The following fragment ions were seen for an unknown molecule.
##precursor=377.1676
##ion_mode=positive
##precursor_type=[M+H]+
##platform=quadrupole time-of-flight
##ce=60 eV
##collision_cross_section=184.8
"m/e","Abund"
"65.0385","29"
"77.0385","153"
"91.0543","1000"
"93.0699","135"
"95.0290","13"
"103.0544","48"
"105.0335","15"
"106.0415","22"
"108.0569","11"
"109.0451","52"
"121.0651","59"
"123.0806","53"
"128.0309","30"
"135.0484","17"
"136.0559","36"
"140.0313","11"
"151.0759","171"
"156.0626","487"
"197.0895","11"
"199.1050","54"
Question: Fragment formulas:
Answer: 199.1050 C10H13F2N2+; 156.0626 C8H8F2N+; 151.0759 C9H11O2+; 123.0806 C8H11O+; 121.0651 C8H9O+; 93.0699 C7H9+; 91.0543 C7H7+; 77.0385 C6H5+
Question: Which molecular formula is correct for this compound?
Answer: C20H22F2N2O3
Question: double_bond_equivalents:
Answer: 10
Question: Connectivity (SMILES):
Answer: COc1cccc(OC)c1CC(=O)N1CCN(c2c(F)cccc2F)CC1
